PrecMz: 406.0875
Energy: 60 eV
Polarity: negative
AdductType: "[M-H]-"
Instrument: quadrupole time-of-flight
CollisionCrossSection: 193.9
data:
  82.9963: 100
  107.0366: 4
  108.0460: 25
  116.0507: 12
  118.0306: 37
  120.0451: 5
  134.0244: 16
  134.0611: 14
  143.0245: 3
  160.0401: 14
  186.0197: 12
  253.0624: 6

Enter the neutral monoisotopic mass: 407.0940. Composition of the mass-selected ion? C21H16N3O4S-. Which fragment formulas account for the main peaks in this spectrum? 118.0306 C7H4NO-, 108.0460 C6H6NO-, 82.9963 C4H3S-. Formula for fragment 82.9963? C4H3S-. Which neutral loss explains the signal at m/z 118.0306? C14H12N2O3S. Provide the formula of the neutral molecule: C21H17N3O4S. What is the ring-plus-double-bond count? 15. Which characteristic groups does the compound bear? amide; benzene ring; thiophene. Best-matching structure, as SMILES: NC(=O)C1CN(C(=O)c2cccc(NC(=O)c3cccs3)c2)c2ccccc2O1. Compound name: 4-[3-(thiophene-2-amido)benzoyl]-3,4-dihydro-2H-1,4-benzoxazine-2-carboxamide.
